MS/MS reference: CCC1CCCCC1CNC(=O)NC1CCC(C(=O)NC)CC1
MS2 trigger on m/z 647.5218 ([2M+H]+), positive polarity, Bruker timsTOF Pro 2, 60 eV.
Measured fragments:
69.0690: 3, 83.0852: 9, 125.1328: 13, 126.0917: 72, 140.1081: 100, 142.1595: 99, 157.1326: 53, 183.1137: 97,
246.0658: 8
